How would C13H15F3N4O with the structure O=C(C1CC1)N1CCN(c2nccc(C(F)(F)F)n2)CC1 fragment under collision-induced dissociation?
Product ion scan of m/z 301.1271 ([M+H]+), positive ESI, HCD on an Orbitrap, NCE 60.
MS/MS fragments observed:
41.038(161); 44.049(41); 69.033(999); 105.070(63); 170.052(38); 190.059(976); 216.074(46); 233.101(55)
